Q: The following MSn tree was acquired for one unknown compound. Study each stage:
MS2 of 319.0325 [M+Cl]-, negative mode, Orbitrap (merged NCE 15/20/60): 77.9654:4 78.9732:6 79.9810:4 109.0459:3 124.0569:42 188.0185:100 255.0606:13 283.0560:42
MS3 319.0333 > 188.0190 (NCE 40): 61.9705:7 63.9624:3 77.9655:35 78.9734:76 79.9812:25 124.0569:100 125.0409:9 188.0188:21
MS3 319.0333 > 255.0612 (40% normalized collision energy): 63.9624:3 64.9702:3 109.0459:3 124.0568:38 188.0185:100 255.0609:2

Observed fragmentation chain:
C12H13ClFN2O3S- -(C5H6ClNO)-> C7H7FNO2S-
C12H13ClFN2O3S- -(CHClO)-> C11H12FN2O2S-
What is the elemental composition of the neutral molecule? C12H13FN2O3S
Any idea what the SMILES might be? Cc1c(F)cccc1S(=O)(=O)NCCc1cnoc1
